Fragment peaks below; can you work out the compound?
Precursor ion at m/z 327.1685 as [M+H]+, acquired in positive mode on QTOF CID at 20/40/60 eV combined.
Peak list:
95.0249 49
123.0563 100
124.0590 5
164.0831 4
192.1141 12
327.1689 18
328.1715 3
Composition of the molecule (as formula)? C15H18N8O
Structure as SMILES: CCn1cc(C(=O)N2CCN(c3cncc4ncnn34)CC2)cn1
Which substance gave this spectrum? 1-(1-ethyl-1H-pyrazole-4-carbonyl)-4-{[1,2,4]triazolo[1,5-a]pyrazin-5-yl}piperazine
